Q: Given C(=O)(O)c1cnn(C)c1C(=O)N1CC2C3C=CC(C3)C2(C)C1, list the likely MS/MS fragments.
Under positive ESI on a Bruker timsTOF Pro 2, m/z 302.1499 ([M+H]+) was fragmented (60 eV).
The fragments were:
81.0451	3,
82.0294	9,
91.0546	3,
109.0400	85,
118.0654	4,
128.0503	2,
137.0348	100,
145.0767	4,
153.0299	3,
157.0641	4,
173.0712	2,
185.0591	7,
200.0820	9
CCS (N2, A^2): 165.1
